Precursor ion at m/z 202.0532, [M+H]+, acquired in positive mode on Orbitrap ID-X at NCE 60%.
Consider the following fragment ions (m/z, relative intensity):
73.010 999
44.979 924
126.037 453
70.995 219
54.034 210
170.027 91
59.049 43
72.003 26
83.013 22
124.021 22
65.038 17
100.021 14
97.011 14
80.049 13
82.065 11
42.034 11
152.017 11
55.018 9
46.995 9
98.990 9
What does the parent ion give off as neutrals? CH4O (methanol) to 170.027. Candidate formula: C8H11NO3S. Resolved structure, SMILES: COC(C)c1nc(C)c(C(=O)O)s1. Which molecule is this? 2-(1-methoxyethyl)-4-methyl-1,3-thiazole-5-carboxylic acid.
